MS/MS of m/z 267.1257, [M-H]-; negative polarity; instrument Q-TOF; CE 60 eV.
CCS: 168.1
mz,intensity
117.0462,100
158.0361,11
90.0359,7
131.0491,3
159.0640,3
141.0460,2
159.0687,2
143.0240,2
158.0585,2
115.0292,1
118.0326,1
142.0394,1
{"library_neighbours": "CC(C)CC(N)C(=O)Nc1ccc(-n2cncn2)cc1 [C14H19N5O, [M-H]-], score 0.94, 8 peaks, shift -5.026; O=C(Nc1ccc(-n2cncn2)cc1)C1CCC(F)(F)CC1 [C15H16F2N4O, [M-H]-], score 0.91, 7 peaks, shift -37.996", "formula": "C15H16N4O", "precursor_ion": "C15H15N4O-", "fragments": "131.0491 C9H7O-; 90.0359 C6H4N-", "smiles": "O=C(Nc1ccc(-n2cncn2)cc1)C1CC=CCC1", "name": "N-[4-(1H-1,2,4-triazol-1-yl)phenyl]cyclohex-3-ene-1-carboxamide"}
